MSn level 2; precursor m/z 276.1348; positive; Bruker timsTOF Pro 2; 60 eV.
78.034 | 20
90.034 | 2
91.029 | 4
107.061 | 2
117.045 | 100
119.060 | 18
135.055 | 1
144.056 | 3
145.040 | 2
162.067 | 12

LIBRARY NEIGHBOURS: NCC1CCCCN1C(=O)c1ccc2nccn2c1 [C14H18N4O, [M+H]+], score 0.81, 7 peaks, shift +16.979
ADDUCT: [M+H]+
FORMULA: C14H17N3O3
GROUPS: carboxylic acid; amide; pyridine; imidazole
SMILES: CC(C)(CCC(=O)O)NC(=O)c1ccc2nccn2c1
